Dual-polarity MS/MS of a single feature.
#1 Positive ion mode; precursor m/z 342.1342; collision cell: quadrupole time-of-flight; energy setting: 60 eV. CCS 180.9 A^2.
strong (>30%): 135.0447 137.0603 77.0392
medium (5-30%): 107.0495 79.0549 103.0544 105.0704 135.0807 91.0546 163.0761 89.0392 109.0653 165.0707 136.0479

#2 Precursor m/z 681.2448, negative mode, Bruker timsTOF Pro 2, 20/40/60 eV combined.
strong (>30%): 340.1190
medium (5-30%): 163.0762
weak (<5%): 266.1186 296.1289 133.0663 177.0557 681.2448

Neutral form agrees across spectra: 341.1269 from 342.1342 as [M+H]+, 341.1260 from 681.2448 as [2M-H]-.
Formula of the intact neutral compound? C19H19NO5
Assign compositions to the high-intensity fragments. from the [M+H]+ precursor, 137.0603 C8H9O2+, 135.0447 C8H7O2+, 107.0495 C7H7O+, 79.0549 C6H7+, 77.0392 C6H5+
Structural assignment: O=C(O)c1cccc(CNC(=O)C2COc3cc(OC)ccc3C2)c1
